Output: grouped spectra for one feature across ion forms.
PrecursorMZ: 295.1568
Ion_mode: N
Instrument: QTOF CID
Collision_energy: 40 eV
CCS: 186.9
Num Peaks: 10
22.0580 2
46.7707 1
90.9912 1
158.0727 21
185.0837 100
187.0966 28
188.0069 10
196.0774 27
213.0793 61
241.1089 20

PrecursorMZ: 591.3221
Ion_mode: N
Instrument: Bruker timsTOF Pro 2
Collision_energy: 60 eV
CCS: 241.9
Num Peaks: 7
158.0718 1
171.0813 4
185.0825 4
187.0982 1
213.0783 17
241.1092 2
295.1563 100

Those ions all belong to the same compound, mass 296.1641 from 295.1568 as [M-H]-, 296.1647 from 591.3221 as [2M-H]-.
What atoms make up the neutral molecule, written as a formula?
C17H20N4O
Identify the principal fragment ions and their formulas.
from the [M-H]- precursor, 241.1089 C13H13N4O-, 213.0793 C11H9N4O-, 185.0837 C10H9N4-, 158.0727 C9H8N3-
Name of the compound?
N-{[3-(5-methyl-1H-1,2,4-triazol-3-yl)phenyl]methyl}-[1,1'-bi(cyclopropane)]-2-carboxamide
In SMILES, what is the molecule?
Cc1nc(-c2cccc(CNC(=O)C3CC3C3CC3)c2)n[nH]1
